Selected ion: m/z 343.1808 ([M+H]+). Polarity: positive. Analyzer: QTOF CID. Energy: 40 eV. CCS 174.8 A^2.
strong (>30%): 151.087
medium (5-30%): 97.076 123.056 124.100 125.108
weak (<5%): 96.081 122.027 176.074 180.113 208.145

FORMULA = C15H26N4O3S
SMILES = CCn1nc(C)c(C(=O)NCC2CCN(S(C)(=O)=O)CC2)c1C
